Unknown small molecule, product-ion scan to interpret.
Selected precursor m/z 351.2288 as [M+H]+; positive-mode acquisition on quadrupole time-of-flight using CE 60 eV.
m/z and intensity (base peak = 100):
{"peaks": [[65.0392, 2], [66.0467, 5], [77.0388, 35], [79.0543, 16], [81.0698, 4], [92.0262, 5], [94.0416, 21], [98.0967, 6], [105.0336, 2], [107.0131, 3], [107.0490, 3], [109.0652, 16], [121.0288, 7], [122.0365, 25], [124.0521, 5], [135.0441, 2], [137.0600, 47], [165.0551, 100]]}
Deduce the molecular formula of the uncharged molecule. C19H30N2O4. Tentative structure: COc1ccc(C(=O)NCC(C)(C)N2CC(C)OC(C)C2)cc1OC.
